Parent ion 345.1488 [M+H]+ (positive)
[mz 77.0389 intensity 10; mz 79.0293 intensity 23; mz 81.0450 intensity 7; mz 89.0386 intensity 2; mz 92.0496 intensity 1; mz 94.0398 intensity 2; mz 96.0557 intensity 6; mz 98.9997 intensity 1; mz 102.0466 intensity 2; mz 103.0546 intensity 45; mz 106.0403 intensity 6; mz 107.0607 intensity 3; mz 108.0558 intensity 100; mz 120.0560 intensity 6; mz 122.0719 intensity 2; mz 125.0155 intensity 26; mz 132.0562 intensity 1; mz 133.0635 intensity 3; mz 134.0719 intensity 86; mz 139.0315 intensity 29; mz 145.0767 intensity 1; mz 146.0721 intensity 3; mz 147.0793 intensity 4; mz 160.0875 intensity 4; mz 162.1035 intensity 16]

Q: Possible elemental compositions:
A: C18H21ClN4O (+3.3 ppm), C17H25ClO5 (+7.2 ppm), C15H27ClF2O2S (+7.8 ppm), C18H26F2S2 (-8.4 ppm); 71 CHNOPSFCl formulas within 10 ppm
Q: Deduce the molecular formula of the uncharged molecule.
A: C18H21ClN4O
Q: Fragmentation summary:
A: 139.0315 C8H8Cl+, 134.0719 C7H8N3+, 125.0155 C7H6Cl+, 108.0558 C5H6N3+, 103.0546 C8H7+, 81.0450 C4H5N2+, 79.0293 C4H3N2+, 77.0389 C6H5+
Q: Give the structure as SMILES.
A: C(=O)(CCc1ccccc1Cl)NC1CCN(c2ncccn2)CC1
Q: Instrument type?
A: Bruker timsTOF Pro 2
Q: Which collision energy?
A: 60 eV
Q: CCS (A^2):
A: 172.3
